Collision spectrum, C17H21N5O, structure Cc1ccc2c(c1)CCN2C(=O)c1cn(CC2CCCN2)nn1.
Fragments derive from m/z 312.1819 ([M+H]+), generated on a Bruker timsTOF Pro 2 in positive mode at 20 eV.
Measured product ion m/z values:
84.0808 : 1.00,
111.0920 : 0.21,
123.0920 : 0.17,
134.0965 : 0.05,
151.0873 : 0.59,
173.1080 : 0.09,
187.1242 : 0.04,
201.1027 : 0.02,
256.1808 : 0.02,
284.1769 : 0.03,
312.1816 : 0.07
